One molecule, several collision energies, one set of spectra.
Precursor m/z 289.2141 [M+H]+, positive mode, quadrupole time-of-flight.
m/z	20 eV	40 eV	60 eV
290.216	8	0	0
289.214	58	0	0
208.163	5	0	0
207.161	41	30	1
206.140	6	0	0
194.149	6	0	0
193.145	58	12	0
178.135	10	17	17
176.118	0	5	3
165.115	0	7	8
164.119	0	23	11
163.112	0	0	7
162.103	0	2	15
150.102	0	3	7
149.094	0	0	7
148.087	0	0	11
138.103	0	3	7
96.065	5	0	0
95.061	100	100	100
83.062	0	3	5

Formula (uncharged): C15H24N6. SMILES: CC(C)c1nc(C2CCCCN2Cc2cncn2C)n[nH]1.
